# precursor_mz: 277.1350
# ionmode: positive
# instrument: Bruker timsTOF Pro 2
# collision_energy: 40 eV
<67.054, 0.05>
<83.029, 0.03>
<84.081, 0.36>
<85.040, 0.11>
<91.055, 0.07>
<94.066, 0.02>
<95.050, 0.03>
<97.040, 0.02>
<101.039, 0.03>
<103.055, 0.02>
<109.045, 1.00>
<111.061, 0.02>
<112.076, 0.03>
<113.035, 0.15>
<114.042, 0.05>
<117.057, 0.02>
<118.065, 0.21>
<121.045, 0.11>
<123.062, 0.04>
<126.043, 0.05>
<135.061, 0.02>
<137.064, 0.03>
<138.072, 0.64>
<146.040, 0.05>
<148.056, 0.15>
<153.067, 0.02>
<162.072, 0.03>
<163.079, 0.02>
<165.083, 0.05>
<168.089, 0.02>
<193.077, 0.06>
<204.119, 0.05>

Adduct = [M+H]+
Formula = C15H17FN2O2
Diagnostic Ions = 109.045 = fluorobenzyl; 91.055 = benzyl/tropylium
Smiles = C(c1cccc(F)c1)C1NC(=O)C(CCC=C)NC1=O
